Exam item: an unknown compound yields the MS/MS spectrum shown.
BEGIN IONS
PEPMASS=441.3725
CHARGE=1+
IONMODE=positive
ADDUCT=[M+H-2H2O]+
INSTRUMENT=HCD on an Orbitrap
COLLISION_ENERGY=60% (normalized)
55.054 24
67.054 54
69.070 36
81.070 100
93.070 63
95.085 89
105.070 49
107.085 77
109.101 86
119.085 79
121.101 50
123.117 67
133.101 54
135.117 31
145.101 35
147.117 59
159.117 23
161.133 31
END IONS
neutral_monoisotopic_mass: 476.3866
Which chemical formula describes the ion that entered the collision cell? C30H49O2+
For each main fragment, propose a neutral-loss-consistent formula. 109.101 C8H13+, 95.085 C7H11+, 81.070 C6H9+
What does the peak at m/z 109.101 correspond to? C8H13+
Product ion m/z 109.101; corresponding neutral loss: C22H36O2
MolecularFormula: C30H52O4
What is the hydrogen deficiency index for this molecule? 5
Ontology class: Prenol lipids / Triterpenoids
To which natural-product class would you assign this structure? Terpenoids; Triterpenoids
Substructures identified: alcohol, steroid-type tetracycle, prenyl
Chemical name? Protopanaxatriol
Structure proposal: CC(C)=CCCC(C)(O)C1CCC2(C)C1C(O)CC1C3(C)CCC(O)C(C)(C)C3C(O)CC12C
